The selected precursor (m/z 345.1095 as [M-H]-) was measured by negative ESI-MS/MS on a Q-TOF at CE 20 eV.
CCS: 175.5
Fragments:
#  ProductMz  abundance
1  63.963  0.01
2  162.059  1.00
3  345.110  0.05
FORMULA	C15H20F2N2O3S
SMILES	CC1CN(C(=O)NC(C)c2cccc(F)c2F)CCS(=O)(=O)C1
